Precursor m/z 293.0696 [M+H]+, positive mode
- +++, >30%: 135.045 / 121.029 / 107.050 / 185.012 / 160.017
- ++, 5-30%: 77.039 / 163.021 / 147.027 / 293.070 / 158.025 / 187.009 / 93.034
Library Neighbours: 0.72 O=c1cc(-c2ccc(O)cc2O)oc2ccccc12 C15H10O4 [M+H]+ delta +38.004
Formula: C14H13ClN2O3
Diagnostic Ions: 135.045 = methylenedioxybenzyl or methoxybenzoyl, 77.039 = phenyl
Name: N-(5-chloro-1-methyl-6-oxo-1,6-dihydropyridin-3-yl)-3-methoxybenzamide
Smiles: COc1cccc(C(=O)Nc2cc(Cl)c(=O)n(C)c2)c1
Instrument: Bruker timsTOF Pro 2
Collision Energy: 40 eV
Ccs: 169.1
